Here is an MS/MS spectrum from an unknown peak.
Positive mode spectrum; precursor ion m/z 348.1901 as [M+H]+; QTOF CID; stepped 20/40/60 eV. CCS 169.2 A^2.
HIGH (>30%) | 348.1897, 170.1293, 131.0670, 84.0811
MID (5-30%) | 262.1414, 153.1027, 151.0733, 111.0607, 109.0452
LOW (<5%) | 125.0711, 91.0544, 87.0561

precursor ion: C16H25F3N3O2+
fragments: 170.1293 C8H16N3O+; 131.0670 C7H9F2+; 84.0811 C5H10N+
diagnostic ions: 84.0811 = tetrahydropyridinium (piperidine type)
formula: C16H24F3N3O2
rdbe: 5
groups: amide; urea; piperidine; trifluoromethyl
smiles: O=C(C1CCCCC1C(F)(F)F)N1CCC(N2CCNC2=O)CC1
